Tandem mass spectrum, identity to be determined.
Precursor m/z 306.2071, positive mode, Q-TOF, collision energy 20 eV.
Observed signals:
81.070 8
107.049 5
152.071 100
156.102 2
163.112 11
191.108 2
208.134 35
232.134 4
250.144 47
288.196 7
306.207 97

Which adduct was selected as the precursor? [M+H]+
What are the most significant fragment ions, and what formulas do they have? 250.144 C14H20NO3+; 208.134 C12H18NO2+; 163.112 C11H15O+; 152.071 C8H10NO2+; 81.070 C6H9+
Losses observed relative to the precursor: C4H8 (butene) to 250.144
Best-fit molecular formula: C18H27NO3
Total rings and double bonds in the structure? 6
Suggested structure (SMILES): CC(C)(C)c1ccc(OCC(=O)NC2CCC(O)CC2)cc1
